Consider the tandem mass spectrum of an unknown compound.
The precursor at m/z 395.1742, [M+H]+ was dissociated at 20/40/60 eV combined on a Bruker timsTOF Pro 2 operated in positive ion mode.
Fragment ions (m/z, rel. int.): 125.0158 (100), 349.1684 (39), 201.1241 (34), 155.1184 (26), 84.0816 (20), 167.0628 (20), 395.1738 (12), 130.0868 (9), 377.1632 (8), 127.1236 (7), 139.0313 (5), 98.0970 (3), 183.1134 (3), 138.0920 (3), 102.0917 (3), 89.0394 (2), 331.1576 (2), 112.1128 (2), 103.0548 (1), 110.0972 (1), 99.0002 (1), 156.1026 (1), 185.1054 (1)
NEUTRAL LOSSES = CH2O2 (formic acid (or H2O + CO)) to 349.1684
FORMULA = C20H27ClN2O4
SMILES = CC(C)C(C(=O)NC1CCN(C(C(=O)O)C(C)C)C1=O)c1cccc(Cl)c1
